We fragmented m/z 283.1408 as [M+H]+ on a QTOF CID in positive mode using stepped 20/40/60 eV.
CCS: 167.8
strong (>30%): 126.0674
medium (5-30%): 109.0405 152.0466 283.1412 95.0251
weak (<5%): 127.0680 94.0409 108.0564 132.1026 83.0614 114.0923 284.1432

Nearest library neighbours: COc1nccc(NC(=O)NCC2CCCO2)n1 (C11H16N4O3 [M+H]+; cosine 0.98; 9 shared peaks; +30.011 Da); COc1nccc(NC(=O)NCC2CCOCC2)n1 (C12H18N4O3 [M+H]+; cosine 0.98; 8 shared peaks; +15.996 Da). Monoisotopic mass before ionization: 282.1328. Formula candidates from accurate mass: C12H18N4O4 (+2.5 ppm), C15H17F3N2 (-3.0 ppm), C10H23N2O5P (-3.3 ppm); 21 CHNOPSFCl formulas within 10 ppm. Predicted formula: C12H18N4O4. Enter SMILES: C(=O)(NCC1(O)CCOCC1)Nc1ccnc(OC)n1.
